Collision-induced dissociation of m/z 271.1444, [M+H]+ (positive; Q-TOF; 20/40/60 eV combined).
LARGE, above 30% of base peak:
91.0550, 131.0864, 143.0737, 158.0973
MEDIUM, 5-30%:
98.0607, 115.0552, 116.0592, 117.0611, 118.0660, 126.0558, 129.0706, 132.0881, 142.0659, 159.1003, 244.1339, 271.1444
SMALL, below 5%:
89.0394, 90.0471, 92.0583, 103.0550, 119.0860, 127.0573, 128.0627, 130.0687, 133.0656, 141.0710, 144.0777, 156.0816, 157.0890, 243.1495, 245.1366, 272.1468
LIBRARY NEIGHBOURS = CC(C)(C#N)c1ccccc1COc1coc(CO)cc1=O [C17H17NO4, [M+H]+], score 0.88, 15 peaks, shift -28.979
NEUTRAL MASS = 270.1368
FORMULA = C16H18N2O2
FRAGMENTS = 158.0973 C11H12N+; 131.0864 C10H11+; 91.0550 C7H7+
DIAGNOSTIC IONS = 91.0550 = benzyl/tropylium
SMILES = CC1CC(=O)N(Cc2ccccc2C(C)(C)C#N)C1=O
